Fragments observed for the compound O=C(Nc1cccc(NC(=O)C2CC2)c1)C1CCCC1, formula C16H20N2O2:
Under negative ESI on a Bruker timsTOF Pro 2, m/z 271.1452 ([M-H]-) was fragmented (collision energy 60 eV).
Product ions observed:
84.046:11 107.061:100 108.044:12 112.076:41 133.042:41 134.060:3 136.076:14 162.093:7
Ion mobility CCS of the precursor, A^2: 185.0
